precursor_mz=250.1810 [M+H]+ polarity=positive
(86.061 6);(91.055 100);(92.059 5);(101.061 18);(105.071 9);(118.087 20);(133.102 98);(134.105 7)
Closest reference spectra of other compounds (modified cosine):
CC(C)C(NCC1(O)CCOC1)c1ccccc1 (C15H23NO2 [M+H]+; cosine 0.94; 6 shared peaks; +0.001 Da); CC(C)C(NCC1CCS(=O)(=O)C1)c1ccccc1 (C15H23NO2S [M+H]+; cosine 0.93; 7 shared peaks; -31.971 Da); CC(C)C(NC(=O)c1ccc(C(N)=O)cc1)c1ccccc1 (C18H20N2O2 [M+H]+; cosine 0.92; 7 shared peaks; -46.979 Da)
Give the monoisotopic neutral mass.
249.1729
Which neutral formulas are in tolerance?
C8H23N7S (+0.6 ppm), C12H24FNO3 (-1.2 ppm), C15H23NO2 (+3.4 ppm), C10H24ClN5 (+6.8 ppm); 5 CHNOPSFCl formulas within 10 ppm
From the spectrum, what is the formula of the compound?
C15H23NO2
Which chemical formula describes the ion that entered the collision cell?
C15H24NO2+
Sum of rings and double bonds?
5
Functional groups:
amide; methoxy; benzene ring
What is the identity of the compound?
3-methoxy-N-(2-methyl-1-phenylpropyl)butanamide
Tentative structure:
COC(C)CC(=O)NC(c1ccccc1)C(C)C
MS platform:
Bruker timsTOF Pro 2
Which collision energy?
20 eV
Collision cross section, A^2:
160.7
